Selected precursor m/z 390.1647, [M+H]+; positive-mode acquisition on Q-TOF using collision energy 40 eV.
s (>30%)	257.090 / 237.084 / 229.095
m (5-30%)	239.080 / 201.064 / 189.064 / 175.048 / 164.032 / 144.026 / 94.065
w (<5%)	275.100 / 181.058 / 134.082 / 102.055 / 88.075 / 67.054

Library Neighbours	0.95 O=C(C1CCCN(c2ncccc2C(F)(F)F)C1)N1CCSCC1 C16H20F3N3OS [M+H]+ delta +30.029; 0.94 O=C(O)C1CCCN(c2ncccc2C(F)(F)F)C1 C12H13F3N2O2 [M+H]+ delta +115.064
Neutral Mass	389.1562
Formula	C17H22F3N3O4
Fragments	257.090 C12H12F3N2O+; 237.084 C12H11F2N2O+; 229.095 C11H12F3N2+; 201.064 C9H8F3N2+; 175.048 C7H6F3N2+
Name	2-[N-(2-methoxyethyl)-1-{1-[3-(trifluoromethyl)pyridin-2-yl]piperidin-3-yl}formamido]acetic acid
Smiles	COCCN(CC(=O)O)C(=O)C1CCCN(c2ncccc2C(F)(F)F)C1
